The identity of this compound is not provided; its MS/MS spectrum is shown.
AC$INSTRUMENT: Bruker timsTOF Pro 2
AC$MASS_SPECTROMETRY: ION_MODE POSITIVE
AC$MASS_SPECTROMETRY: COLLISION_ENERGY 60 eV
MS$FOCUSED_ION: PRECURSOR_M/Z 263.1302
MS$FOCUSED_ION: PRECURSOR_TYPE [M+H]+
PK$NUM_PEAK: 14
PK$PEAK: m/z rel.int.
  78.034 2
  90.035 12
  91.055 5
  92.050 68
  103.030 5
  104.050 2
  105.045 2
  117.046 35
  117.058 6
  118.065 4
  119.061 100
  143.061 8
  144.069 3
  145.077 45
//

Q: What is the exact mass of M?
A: 262.1218
Q: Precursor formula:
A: C16H15N4+
Q: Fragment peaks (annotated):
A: 145.077 C9H9N2+; 143.061 C9H7N2+; 119.061 C7H7N2+; 117.046 C7H5N2+; 92.050 C6H6N+; 91.055 C7H7+; 90.035 C6H4N+
Q: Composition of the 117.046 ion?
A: C7H5N2+
Q: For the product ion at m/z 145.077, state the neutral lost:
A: C7H6N2
Q: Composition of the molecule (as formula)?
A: C16H14N4
Q: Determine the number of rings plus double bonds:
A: 12
Q: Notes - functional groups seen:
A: aniline nitrogen, nitrile, benzene ring, pyridine, imidazole
Q: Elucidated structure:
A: Cc1cccc2nc(CNc3cccc(C#N)c3)cn12
